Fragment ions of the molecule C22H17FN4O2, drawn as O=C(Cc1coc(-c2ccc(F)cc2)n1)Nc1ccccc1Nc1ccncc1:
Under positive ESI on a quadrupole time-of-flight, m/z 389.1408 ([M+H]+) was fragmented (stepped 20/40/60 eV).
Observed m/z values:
<mz_array>121.0453 123.0249 143.0614 145.0765 148.0562 169.0766 183.0795 184.0875 186.1034 204.0461 212.0827 222.1036 250.0986 371.1313 389.1429</mz_array>
<intensity_array>12.5 6.7 2.3 2.2 2.2 2.9 2.7 5.9 45.8 9.9 23.7 3.3 3.7 6.5 100.0</intensity_array>
